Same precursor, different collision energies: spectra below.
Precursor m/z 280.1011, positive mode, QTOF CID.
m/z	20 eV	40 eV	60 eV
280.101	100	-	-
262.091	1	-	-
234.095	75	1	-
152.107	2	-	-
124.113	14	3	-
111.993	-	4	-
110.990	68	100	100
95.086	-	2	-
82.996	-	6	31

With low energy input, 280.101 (C14H18NO3S+) is the prominent product ion; with high energy input, 110.990 (C5H3OS+) is.
1. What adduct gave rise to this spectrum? [M+H]+
2. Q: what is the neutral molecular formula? C14H17NO3S
3. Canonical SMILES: O=C(c1ccsc1)N1CC2CCCCC2(C(=O)O)C1
